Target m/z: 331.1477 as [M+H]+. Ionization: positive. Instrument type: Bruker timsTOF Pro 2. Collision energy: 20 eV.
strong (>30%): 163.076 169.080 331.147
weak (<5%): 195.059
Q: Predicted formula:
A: C18H22N2O2S
Q: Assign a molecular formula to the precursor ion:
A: C18H23N2O2S+
Q: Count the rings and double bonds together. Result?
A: 9
Q: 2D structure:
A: CC(C)c1ccc(C(=O)N2CCC(c3nccs3)CC2)c(O)c1
